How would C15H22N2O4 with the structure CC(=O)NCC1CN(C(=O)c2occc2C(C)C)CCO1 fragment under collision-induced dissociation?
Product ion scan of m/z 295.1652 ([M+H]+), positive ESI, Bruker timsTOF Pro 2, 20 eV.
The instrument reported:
strong (>30%) at m/z 295.166	185.093	137.060	253.155	143.082.
medium (5-30%) at m/z 236.129	180.102	141.103	198.113.
weak (<5%) at m/z 181.087	98.061	100.076	109.065.
CCS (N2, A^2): 167.7
